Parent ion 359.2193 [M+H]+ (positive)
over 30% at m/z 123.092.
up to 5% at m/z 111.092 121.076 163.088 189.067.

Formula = C18H26N6O2
Smiles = Cc1nn(C)c(C)c1CNC(=O)C1CCC(=O)N(C)C1c1ccnn1C
Instrument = Bruker timsTOF Pro 2
Collision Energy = 40 eV
Ccs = 180.8
